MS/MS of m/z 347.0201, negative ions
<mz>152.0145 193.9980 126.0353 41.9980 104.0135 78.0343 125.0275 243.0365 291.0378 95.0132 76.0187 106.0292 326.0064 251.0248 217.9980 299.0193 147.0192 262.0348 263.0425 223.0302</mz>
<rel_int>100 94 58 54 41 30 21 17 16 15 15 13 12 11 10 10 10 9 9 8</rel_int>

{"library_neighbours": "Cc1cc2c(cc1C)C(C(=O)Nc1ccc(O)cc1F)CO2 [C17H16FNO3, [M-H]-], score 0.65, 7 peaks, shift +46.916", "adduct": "[M-H]-", "neutral_mass": "348.0289", "formula": "C14H9ClF4N2O2", "fragments": "299.0193 C13H7ClF3N2O-, 291.0378 C14H6F3N2O2-, 263.0425 C13H6F3N2O-, 193.9980 C7H4ClF3N-, 106.0292 C6H4NO-, 78.0343 C5H4N-, 76.0187 C5H2N-, 41.9980 CNO-", "diagnostic_ions": "41.9980 = cyanate", "groups": "phenol; urea; benzene ring; trifluoromethyl; aryl fluoride; aryl chloride", "smiles": "O=C(Nc1ccc(Cl)c(C(F)(F)F)c1)Nc1ccc(O)cc1F", "instrument": "Orbitrap ID-X", "collision_energy": "NCE 60"}
